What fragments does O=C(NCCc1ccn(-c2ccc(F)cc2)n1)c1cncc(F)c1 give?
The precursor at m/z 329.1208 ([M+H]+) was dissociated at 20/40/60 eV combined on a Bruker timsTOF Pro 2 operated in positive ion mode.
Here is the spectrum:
Major [over 30%]:
189.0829 329.1217 [C17H15F2N4O+] 96.0248 [C5H3FN+]
Moderate [5 to 30%]:
124.0196 [C6H3FNO+] 109.0452 [C7H6F+] 76.0185 [C5H2N+] 95.0295 [C6H4F+] 122.0402 136.0561 162.0714
Minor [up to 5%]:
135.0526 148.0560
